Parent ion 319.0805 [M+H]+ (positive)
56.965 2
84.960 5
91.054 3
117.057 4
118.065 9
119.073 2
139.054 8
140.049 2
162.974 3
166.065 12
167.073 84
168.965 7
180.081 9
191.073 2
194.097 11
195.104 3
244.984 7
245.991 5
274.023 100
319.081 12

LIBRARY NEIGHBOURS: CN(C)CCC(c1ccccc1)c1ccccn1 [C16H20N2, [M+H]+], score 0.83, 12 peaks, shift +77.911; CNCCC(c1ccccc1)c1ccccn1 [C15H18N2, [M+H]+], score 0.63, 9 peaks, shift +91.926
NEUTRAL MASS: 318.0732
FORMULA: C16H19BrN2
RDBE: 8
CLASS: Pyridines and derivatives / Pheniramines
SMILES: CN(C)CCC(c1ccc(Br)cc1)c1ccccn1
NAME: Brompheniramine
INSTRUMENT: Orbitrap ID-X, MSn scans merged into one pseudo-MS2
COLLISION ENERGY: stepped or merged NCE 15/20/40/60
